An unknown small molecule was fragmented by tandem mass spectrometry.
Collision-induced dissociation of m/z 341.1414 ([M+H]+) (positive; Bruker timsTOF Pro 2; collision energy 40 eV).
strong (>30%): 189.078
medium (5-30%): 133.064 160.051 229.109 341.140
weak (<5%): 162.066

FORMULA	C18H17FN4O2
SMILES	c1nc2cc(C(=O)N3CCC(Oc4ccc(F)cc4)C3)cnc2n1C
